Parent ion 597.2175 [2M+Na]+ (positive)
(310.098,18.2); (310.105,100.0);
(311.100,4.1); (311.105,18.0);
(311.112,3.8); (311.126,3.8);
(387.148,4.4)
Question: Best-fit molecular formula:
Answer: C14H16F3NO2
Question: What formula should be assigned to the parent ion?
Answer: C28H32F6N2NaO4+
Question: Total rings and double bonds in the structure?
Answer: 6
Question: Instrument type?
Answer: Bruker timsTOF Pro 2
Question: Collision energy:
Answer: 20 eV
Question: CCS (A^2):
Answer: 225.9
